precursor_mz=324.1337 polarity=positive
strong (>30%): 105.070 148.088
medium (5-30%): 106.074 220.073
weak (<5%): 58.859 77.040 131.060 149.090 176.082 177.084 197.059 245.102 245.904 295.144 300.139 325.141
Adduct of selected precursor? [M+H]+
Which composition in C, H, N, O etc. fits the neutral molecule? C18H17N3O3
Substructures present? amide, benzene ring
Give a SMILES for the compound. c1cccc(C(C)NC(=O)Cn2c(-c3ccccc3)noc2=O)c1
Instrument: Bruker timsTOF Pro 2
CE: 20 eV
Collision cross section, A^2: 182.0
